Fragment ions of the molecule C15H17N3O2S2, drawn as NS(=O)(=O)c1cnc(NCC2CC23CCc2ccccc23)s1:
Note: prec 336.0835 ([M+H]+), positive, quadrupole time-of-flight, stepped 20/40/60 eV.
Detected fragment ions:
91.054 [9%] "C7H7+"
112.009 [4%] "C4H4N2S+"
113.017 [3%] "C4H5N2S+"
115.054 [33%] "C9H7+"
117.069 [3%] "C9H9+"
127.054 [9%] "C10H7+"
128.063 [27%] "C10H8+"
129.070 [100%] "C10H9+"
141.070 [9%] "C11H9+"
142.078 [28%] "C11H10+"
145.102 [5%] "C11H13+"
157.102 [91%] "C12H13+"
179.990 [8%] "C3H6N3O2S2+"
191.990 [53%]
193.986 [6%]
336.084 [73%] "C15H18N3O2S2+"
Collision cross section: 174.0
